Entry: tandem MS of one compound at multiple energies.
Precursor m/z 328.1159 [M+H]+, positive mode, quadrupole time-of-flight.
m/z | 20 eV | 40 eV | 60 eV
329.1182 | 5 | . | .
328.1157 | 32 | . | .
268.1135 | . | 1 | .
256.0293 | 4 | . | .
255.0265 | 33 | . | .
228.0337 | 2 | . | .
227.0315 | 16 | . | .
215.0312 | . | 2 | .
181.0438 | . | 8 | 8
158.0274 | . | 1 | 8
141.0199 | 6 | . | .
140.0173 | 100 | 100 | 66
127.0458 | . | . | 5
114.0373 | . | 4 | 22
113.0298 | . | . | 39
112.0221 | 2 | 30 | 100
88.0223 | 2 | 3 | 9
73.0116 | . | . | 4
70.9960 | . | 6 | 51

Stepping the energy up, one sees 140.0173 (C6H6NOS+) lose its lead to 112.0221 (C5H6NS+).
Product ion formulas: 255.0265 C10H11N2O2S2+, 227.0315 C9H11N2OS2+, 140.0173 C6H6NOS+, 114.0373 C5H8NS+, 113.0298 C5H7NS+, 112.0221 C5H6NS+, 70.9960 C3H3S+
What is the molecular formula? C14H21N3O2S2
Putative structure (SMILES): Cc1nc(C)c(C(=O)N2CSCC2C(=O)NC(C)(C)C)s1
